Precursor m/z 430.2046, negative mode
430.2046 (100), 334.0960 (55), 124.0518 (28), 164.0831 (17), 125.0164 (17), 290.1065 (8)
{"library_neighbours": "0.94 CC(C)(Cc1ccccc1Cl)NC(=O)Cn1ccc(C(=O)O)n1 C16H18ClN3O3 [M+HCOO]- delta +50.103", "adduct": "[M+Cl]-", "neutral_mass": "395.2355", "formula": "C19H33N5O2S", "precursor_ion": "C19H33ClN5O2S-", "groups": "tertiary amine; urea; morpholine", "smiles": "C(C)(C)(C)c1nnc(CNC(=O)NCC2(N3CCOCC3)CCCCC2)s1", "instrument": "Orbitrap ID-X, MSn scans merged into one pseudo-MS2", "collision_energy": "NCE 15/20/40/60 merged"}
